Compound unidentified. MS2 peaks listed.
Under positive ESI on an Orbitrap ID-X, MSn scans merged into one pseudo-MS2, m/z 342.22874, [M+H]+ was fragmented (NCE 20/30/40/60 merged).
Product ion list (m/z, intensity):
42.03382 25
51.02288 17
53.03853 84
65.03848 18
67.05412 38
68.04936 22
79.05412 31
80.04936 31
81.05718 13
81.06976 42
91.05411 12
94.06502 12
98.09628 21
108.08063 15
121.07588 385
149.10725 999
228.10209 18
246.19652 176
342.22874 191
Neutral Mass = 341.2216
Precursor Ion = C19H28N5O+
Fragments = 246.19652 C15H24N3+, 149.10725 C9H13N2+, 121.07588 C7H9N2+
Formula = C19H27N5O
Rdbe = 9
Groups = tertiary amine; piperidine; pyrazole
Smiles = Cn1nc2c(c1CN1CCC(COc3cnccn3)CC1)CCCC2
Name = 2-methyl-3-({4-[(pyrazin-2-yloxy)methyl]piperidin-1-yl}methyl)-4,5,6,7-tetrahydro-2H-indazole
